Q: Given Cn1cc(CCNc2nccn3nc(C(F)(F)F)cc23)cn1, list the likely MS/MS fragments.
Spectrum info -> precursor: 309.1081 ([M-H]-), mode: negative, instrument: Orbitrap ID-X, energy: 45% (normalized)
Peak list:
(201.0395,100)(C7H4F3N4-)  (309.1093,11)(C13H12F3N6-)  (154.0221,8)
(181.0332,8)(C7H3F2N4-)  (136.0314,6)  (200.0316,6)
(214.0475,5)  (161.0269,4)(C7H2FN4-)  (160.0126,3)
(104.0250,3)  (132.0440,3)(C6H4N4-)
